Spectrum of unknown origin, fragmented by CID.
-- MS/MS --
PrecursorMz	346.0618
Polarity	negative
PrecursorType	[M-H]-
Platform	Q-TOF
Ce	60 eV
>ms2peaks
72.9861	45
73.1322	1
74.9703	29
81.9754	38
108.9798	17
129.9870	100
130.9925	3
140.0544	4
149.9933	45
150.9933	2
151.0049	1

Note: [M-H]- assumed; M = 346.0618 + 1.0073 = 347.0691 Da.
Accurate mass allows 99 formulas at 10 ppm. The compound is C12H15F2N5OS2 (+1.3 ppm, 7 rings plus double bonds).
Going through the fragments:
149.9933 C3H2F2N3S-, loss of C9H12N2OS
140.0544 C7H10NS-, loss of C5H4F2N4OS
129.9870 C3HFN3S-, loss of C9H13FN2OS
81.9754 C3NS-, loss of C9H14F2N4OS
The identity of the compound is CC(C)(C)c1csc(CNC(=O)Nc2nnc(C(F)F)s2)n1, formula C12H15F2N5OS2.
